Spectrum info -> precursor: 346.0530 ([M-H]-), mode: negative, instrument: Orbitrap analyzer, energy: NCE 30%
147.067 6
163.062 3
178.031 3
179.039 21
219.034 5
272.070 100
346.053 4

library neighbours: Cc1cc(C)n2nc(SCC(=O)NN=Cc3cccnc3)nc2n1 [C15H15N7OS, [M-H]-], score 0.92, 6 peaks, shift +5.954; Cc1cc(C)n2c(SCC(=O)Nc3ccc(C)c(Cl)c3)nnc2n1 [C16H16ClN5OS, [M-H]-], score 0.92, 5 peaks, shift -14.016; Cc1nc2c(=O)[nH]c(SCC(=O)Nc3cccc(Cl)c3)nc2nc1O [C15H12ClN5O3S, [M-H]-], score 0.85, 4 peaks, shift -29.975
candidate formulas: C13H10FN7O2S (+0.6 ppm), C15H14ClN5OS (-1.4 ppm), C11H12F2N5O4P (+2.2 ppm), C18H12F3NOS (+3.2 ppm); 49 CHNOPSFCl formulas within 5 ppm
formula: C15H14ClN5OS
groups: amide, thioether, benzene ring, pyrimidine, aryl chloride
smiles: Cc1cc(C)n2nc(SCC(=O)Nc3ccc(Cl)cc3)nc2n1
